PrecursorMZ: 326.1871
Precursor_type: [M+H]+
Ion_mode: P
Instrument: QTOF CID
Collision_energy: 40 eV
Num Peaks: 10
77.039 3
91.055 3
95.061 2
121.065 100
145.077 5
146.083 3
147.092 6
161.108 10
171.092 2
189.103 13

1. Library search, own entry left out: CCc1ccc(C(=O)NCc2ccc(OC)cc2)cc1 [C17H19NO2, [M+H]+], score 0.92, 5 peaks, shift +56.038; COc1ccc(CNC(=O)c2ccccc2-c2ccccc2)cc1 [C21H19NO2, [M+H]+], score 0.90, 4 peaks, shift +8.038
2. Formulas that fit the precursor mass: C19H23N3O2 (+2.4 ppm), C11H27N5O4S (+4.5 ppm), C14H23F4N3O (+6.5 ppm), C12H20FN9O (+7.2 ppm), C16H24F5N (-9.4 ppm); 28 CHNOPSFCl formulas within 10 ppm
3. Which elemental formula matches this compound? C19H23N3O2
4. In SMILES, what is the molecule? Cc1cc(CNC(=O)C2C3CCC2(c2ccnn2C)C3)ccc1O
